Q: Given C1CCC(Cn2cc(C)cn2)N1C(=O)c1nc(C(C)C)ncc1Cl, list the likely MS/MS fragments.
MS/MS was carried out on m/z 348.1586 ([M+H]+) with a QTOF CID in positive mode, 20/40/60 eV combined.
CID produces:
+++, >30%	266.1058 [C13H17ClN3O+]; 112.9904 [C4H2ClN2+]; 155.0376 [C7H8ClN2+]; 348.1587 [C17H23ClN5O+]
++, 5-30%	85.9792; 238.1102 [C12H17ClN3+]
+, <5%	110.0603 [C6H8NO+]; 202.1346 [C12H16N3+]
